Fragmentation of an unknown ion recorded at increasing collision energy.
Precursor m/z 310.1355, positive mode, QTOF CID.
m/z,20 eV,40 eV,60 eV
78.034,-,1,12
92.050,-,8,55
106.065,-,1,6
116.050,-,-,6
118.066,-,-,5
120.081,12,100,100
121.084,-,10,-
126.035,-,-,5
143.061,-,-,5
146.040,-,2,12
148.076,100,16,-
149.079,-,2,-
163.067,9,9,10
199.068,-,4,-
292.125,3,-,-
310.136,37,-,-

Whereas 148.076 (C9H10NO+) is the most intense fragment under gentle conditions, 120.081 (C8H10N+) prevails under harsh ones.
Adduct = [M+H]+
Fragments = 163.067 C9H8FN2+; 148.076 C9H10NO+; 146.040 C9H5FN+; 120.081 C8H10N+; 92.050 C6H6N+; 78.034 C5H4N+
Formula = C18H16FN3O
Smiles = O=C(CCCc1ccccn1)Nc1cnc2c(F)cccc2c1
